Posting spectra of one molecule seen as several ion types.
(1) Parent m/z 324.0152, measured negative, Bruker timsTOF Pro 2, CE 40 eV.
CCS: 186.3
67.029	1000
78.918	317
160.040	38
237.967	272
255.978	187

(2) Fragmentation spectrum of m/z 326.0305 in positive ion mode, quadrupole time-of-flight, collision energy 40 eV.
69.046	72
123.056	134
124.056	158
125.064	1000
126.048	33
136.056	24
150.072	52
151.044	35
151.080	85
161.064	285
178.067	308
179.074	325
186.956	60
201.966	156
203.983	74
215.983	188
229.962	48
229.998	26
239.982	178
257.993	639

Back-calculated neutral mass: 325.0225 from 324.0152 as [M-H]-, 325.0232 from 326.0305 as [M+H]+.
Question: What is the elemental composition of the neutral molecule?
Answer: C13H13BrFN3O
Question: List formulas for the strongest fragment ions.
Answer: from the [M+H]+ precursor, 257.993 C10H10BrFNO+; 179.074 C10H10FNO+; 178.067 C10H9FNO+; 161.064 C10H8FN+; 125.064 C7H8FN+
Question: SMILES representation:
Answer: Cc1cc(F)c(Br)cc1NC(=O)CCn1cccn1
